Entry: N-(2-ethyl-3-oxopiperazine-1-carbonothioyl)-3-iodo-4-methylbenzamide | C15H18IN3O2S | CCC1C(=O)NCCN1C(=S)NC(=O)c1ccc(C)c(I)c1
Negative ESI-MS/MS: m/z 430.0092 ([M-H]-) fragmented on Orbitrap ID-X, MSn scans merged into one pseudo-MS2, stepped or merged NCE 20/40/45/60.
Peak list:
> 30 %: 126.905
5–30 %: 57.975, 276.919, 430.009
≤ 5 %: 41.998, 98.061, 127.087
